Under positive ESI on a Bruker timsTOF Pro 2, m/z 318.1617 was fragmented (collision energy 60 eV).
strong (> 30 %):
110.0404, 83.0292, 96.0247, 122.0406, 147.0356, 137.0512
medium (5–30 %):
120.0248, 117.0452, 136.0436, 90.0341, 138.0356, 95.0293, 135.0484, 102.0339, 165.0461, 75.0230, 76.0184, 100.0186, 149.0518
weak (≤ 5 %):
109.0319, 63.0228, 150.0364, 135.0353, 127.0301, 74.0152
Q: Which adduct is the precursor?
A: [M+H]+
Q: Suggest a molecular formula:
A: C17H20FN3O2
Q: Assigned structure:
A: CC(C)(C)C1OCCC1c1nnc(C=Cc2cncc(F)c2)o1
